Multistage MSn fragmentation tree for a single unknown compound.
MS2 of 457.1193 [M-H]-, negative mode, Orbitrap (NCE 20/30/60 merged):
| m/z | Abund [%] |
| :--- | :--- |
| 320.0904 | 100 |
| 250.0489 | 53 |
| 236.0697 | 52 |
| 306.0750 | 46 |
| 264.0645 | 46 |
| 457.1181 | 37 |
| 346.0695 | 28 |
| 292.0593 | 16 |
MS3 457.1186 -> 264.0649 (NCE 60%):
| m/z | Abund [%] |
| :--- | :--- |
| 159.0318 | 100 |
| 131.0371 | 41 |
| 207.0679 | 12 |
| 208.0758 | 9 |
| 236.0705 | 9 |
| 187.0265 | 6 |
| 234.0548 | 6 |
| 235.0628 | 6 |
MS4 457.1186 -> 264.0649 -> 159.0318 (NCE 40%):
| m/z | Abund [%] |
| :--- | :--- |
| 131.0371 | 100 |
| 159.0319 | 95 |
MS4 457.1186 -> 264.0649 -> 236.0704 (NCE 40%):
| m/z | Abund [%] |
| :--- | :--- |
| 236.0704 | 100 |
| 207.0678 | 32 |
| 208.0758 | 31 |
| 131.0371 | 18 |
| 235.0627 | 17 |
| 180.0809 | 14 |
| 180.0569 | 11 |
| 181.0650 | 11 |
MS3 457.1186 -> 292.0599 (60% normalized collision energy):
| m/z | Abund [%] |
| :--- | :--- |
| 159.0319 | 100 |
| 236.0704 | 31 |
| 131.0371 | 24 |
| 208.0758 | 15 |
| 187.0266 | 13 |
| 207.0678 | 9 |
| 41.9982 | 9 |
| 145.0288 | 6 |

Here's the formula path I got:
C26H18FN2O5- -(C10H8FNO2)-> C16H10NO3- -(CO)-> C15H10NO2-
C26H18FN2O5- -(C9H8FNO)-> C17H10NO4-
{"formula": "C26H19FN2O5", "smiles": "O=C(Cn1cc(C(=O)c2ccccc2)c(=O)c2cc3c(cc21)OCCO3)Nc1ccc(F)cc1"}
